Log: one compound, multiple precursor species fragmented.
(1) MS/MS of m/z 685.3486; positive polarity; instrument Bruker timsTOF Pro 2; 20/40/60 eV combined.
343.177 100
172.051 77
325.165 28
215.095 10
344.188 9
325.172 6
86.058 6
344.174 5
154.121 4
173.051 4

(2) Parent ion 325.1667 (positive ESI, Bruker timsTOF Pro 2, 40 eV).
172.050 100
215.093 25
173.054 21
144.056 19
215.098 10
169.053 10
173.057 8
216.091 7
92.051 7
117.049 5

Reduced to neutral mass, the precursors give 342.1707 from 685.3486 as [2M+H]+, 342.1700 from 325.1667 as [M+H-H2O]+.
{"formula": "C18H22N4O3", "fragments": "from the [2M+H]+ precursor, 343.177 C18H23N4O3+, 325.165 C18H21N4O2+, 172.051 C9H6N3O+, 154.121 C9H16NO+, 86.058 C4H8NO+", "name": "2-{4-[4-(1H-1,2,4-triazol-5-yl)benzoyl]morpholin-3-yl}cyclopentan-1-ol", "smiles": "c1cc(C(=O)N2CCOCC2C2CCCC2O)ccc1-c1ncn[nH]1"}
